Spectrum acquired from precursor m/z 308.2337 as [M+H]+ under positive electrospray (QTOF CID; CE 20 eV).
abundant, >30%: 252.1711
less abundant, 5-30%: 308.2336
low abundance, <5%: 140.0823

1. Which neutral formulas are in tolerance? C10H29N9S (-0.8 ppm), C17H29N3O2 (+1.5 ppm), C15H34NO3P (-3.9 ppm), C12H30ClN7 (+4.2 ppm); 9 CHNOPSFCl formulas within 10 ppm
2. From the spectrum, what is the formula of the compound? C17H29N3O2
3. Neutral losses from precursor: C4H8 (butene) to 252.1711
4. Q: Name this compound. 1-tert-butyl-3,5-dimethyl-N-[(1r,4r)-4-(hydroxymethyl)cyclohexyl]-1H-pyrazole-4-carboxamide
5. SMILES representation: Cc1nn(C(C)(C)C)c(C)c1C(=O)NC1CCC(CO)CC1
